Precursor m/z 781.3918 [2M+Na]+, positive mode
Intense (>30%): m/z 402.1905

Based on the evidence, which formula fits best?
C21H25N5O2
What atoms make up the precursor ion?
C42H50N10NaO4+
Instrument:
Bruker timsTOF Pro 2
Collision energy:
20 eV
Collision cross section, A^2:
267.7
